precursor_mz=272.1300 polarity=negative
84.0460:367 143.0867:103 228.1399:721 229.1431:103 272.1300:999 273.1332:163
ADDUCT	[M-H]-
NEUTRAL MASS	273.1365
CANDIDATE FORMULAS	C11H22F3NOS (-0.5 ppm), C16H19NO3 (+2.9 ppm), C10H20N5O2P (+6.6 ppm); 14 CHNOPSFCl formulas within 10 ppm
FORMULA	C16H19NO3
FRAGMENTS	228.1399 C15H18NO-, 143.0867 C11H11-, 84.0460 C4H6NO-
SMILES	Cc1ccc2c(c1)C(NC(=O)C1CC1C(=O)O)C(C)C2
INSTRUMENT	Bruker timsTOF Pro 2
COLLISION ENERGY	20 eV
CCS	176.1
